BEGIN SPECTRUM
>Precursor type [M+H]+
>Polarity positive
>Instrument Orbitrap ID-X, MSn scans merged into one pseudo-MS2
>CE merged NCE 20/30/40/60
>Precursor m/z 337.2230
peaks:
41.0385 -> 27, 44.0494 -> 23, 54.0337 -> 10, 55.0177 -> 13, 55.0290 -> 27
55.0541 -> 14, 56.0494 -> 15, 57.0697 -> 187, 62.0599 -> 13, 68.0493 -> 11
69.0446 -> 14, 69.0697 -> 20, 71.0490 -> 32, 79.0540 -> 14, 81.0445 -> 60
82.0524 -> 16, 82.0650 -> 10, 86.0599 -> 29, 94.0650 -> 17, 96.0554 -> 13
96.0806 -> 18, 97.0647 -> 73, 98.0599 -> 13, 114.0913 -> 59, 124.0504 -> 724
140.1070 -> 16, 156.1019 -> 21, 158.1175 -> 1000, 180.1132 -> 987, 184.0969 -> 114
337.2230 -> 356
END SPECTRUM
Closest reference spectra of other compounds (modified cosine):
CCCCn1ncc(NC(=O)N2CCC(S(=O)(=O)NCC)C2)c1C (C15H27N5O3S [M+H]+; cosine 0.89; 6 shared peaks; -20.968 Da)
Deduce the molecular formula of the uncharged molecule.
C17H28N4O3
Assign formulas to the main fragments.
180.1132 C9H14N3O+, 158.1175 C8H16NO2+, 124.0504 C5H6N3O+
Key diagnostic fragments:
57.0697 = butyl cation
Which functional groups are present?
urea; morpholine; pyrazole
Best-matching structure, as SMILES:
CCCCn1ncc(NC(=O)N2CCOCC2C2CCCO2)c1C
